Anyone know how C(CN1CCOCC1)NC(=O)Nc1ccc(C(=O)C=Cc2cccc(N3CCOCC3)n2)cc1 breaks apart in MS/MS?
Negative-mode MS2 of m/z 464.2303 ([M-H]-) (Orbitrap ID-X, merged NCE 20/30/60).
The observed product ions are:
mz:92.0500; i:7 / mz:211.0869; i:2 / mz:239.0816; i:6 / mz:264.1134; i:2 / mz:278.1288; i:3 / mz:308.1392; i:100 / mz:464.2287; i:16
